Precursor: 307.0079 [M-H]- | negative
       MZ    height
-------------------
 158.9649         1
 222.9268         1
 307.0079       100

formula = C11H14Cl2N2O2S
groups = aniline nitrogen, sulfonamide, benzene ring, piperidine, aryl chloride
smiles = O=S(=O)(Nc1ccc(Cl)c(Cl)c1)N1CCCCC1
name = (3,4-dichlorophenyl)(piperidylsulfonyl)amine
instrument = Orbitrap ID-X
collision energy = NCE 20%
